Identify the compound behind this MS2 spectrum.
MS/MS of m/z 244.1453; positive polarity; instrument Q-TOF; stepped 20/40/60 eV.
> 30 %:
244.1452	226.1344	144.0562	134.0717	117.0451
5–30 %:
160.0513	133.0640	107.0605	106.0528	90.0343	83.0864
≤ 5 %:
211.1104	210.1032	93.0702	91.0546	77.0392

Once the [M+H]+ adduct is accounted for, M = 244.1453 - 1.0073 = 243.1380 Da.
Only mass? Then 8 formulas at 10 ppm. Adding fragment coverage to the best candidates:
C11H18FN3O2 -1.2 ppm, 9%
C6H19ClFN7 +2.4 ppm, 5%
C14H17N3O +3.5 ppm, 93%
C7H14FN9 +9.9 ppm, 49%
m/z 226.1344: C14H16N3+ (C14H17N3O); unassigned (C7H14FN9).
Going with C14H17N3O here - most fragments fit it, +3.5 ppm off, RDBE 8.
Fragment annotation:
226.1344 C14H16N3+, loss of water (H2O)
144.0562 C8H6N3+, loss of C6H12O
134.0717 C7H8N3+, loss of C7H10O
117.0451 C7H5N2+, loss of C7H13NO
83.0864 C6H11+, loss of C8H7N3O
Fragment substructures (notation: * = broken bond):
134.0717 *Nc1cc2cc[nH]c2cn1
117.0451 *c1cc2cc[nH]c2cn1
83.0864 *C(C)CC(=C)C
The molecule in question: 2,4-dimethyl-N-{1H-pyrrolo[2,3-c]pyridin-5-yl}pent-4-enamide (C14H17N3O), SMILES C=C(C)CC(C)C(=O)Nc1cc2cc[nH]c2cn1.
